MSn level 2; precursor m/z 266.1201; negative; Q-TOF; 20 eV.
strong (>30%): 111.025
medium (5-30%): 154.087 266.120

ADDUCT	[M-H]-
NEUTRAL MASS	267.1271
CANDIDATE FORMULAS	C14H18FNO3 (+1.1 ppm), C7H18FN7OS (-1.4 ppm), C11H23Cl2N3 (+1.8 ppm); 16 CHNOPSFCl formulas within 10 ppm
FORMULA	C14H18FNO3
PRECURSOR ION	C14H17FNO3-
FRAGMENTS	154.087 C8H12NO2-, 111.025 C6H4FO-
SMILES	O=C(O)C1CCCN(CCOc2ccccc2F)C1
NAME	1-[2-(2-fluorophenoxy)ethyl]piperidine-3-carboxylic acid
